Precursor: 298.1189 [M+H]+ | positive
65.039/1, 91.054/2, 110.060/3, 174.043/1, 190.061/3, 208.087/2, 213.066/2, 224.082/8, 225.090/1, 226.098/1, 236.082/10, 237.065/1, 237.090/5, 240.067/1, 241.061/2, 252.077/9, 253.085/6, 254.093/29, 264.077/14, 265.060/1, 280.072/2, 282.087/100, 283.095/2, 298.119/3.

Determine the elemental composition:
C16H15N3O3
Assign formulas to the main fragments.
282.087 C15H12N3O3+; 264.077 C15H10N3O2+; 254.093 C14H12N3O2+
Give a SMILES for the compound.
COc1cc2ncnc(Nc3cccc(O)c3)c2cc1OC
Molecule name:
whi-p180
Which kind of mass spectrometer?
Orbitrap ID-X
Which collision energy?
60% (normalized)
